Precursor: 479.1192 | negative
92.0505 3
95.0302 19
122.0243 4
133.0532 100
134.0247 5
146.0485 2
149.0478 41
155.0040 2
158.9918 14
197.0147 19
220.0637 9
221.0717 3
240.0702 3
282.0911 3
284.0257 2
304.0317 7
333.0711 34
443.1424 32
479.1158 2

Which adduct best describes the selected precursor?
[M+Cl]-
Neutral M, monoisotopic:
444.1501
Formula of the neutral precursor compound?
C18H28N4O5S2
Formula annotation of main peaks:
443.1424 C18H27N4O5S2-, 282.0911 C12H16N3O3S-, 240.0702 C11H14NO3S-
Deduced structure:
CC(=O)Nc1ccc(S(=O)(=O)N2CCN(S(=O)(=O)N3CCCCCC3)CC2)cc1
MS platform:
Orbitrap ID-X, MSn scans merged into one pseudo-MS2
Which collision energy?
merged NCE 20/30/40/60
